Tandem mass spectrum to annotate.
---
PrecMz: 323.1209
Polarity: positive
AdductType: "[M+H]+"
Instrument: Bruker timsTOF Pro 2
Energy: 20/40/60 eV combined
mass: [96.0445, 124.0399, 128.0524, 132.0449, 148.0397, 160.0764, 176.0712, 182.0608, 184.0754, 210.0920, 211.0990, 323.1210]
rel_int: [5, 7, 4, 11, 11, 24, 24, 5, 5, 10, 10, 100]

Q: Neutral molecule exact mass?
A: 322.1129
Q: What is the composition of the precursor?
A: C16H17F2N2O3+
Q: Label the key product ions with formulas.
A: 210.0920 C11H13FNO2+; 148.0397 C8H6NO2+; 124.0399 C6H6NO2+; 96.0445 C5H6NO+
Q: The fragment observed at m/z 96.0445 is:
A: C5H6NO+
Q: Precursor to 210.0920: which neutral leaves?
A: C5H4FNO
Q: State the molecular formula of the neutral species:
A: C16H16F2N2O3
Q: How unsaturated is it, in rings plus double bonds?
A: 9
Q: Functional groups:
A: amide, benzene ring
Q: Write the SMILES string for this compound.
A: CCc1ncoc1C(=O)N1CCCc2cccc(OC(F)F)c21
